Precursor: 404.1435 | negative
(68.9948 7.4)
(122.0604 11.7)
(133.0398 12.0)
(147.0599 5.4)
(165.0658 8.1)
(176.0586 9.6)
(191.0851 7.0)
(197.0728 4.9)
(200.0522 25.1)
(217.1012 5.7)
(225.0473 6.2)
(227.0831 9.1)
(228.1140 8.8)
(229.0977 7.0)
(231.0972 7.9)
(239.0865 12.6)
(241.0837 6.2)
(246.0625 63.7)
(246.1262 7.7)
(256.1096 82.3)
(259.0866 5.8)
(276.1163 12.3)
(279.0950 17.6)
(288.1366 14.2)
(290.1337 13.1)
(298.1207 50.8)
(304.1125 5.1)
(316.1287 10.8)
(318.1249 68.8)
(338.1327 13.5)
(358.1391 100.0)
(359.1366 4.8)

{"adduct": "[M+HCOO]-", "formula": "C16H20F3N3O3", "precursor_ion": "C17H21F3N3O5-", "name": "N-[1-(2-methoxy-6-methylpyridine-4-carbonyl)-6-(trifluoromethyl)piperidin-3-yl]acetamide", "smiles": "COc1cc(C(=O)N2CC(NC(C)=O)CCC2C(F)(F)F)cc(C)n1", "instrument": "Bruker timsTOF Pro 2", "collision_energy": "40 eV", "ccs": "190.6"}
